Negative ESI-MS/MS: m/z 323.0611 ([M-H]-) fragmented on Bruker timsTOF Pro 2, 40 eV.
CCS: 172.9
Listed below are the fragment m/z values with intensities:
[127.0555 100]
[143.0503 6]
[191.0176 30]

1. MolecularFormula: C16H12N4O2S
2. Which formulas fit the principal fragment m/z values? 191.0176 C10H7O2S-, 127.0555 C10H7-
3. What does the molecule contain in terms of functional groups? sulfonamide, benzene ring, pyridine
4. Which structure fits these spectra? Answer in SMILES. O=S(=O)(Nc1nnc2ccccn12)c1cccc2ccccc12
